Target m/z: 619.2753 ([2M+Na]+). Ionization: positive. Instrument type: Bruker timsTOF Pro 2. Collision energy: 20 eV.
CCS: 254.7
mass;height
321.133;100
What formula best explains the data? C16H18N4O2
double_bond_equivalents: 10
